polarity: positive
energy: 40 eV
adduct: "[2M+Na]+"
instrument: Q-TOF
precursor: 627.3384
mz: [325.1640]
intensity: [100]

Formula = C16H22N4O2
Fragments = 325.1640 C16H22N4NaO2+
